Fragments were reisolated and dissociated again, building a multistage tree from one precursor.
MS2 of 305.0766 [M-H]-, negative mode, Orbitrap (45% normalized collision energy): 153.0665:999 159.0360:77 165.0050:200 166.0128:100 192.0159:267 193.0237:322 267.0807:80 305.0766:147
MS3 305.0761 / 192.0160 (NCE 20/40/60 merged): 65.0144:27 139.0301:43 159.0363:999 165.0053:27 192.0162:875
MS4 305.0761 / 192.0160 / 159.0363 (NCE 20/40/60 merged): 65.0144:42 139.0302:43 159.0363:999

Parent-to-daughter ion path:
C15H14FN2O2S-, minus C6H9O2 gives C9H5FN2S-, minus HS gives C9H4FN2-
Formula: C15H15FN2O2S
Smiles: CC1OCCC1C(=O)Nc1ncc(-c2ccc(F)cc2)s1
Name: N-[5-(4-fluorophenyl)-1,3-thiazol-2-yl]-2-methyloxolane-3-carboxamide
